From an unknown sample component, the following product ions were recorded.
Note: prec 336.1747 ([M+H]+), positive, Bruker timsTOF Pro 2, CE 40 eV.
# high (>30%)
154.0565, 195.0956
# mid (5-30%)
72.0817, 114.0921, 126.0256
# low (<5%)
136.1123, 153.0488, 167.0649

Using [M+H]+, the arithmetic 336.1747 - 1.0073 gives 335.1674 Da for M.
Within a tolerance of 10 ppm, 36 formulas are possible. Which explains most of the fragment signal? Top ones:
C14H26FN3O3S -1.4 ppm, 100%
C17H25N3O2S +2.0 ppm, 100%
C16H27ClFNO3 +3.2 ppm, 100%
C10H22FN9OS +6.6 ppm, 100%
Tied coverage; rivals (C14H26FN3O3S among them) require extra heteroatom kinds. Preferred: C17H25N3O2S, +2.0 ppm, RDBE 7.
Working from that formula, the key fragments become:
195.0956 C10H15N2S+, loss of C7H11NO2
154.0565 C7H10N2S+, loss of C10H16NO2
153.0488 C7H9N2S+, loss of C10H17NO2
114.0921 C6H12NO+, loss of C11H14N2OS
72.0817 C4H10N+, loss of C13H16N2O2S; valine immonium
Substructure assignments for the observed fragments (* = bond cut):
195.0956 *N(CC=C)c1nc2c(s1)CCCC2
154.0565 *N(*)c1nc2c(s1)CCCC2
153.0488 *N(*)c1nc2c(s1)CCCC2
114.0921 *C(NC(C)=O)C(C)C
Candidate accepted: C=CCN(C(=O)C(NC(C)=O)C(C)C)c1nc2c(s1)CCCC2, C17H25N3O2S.
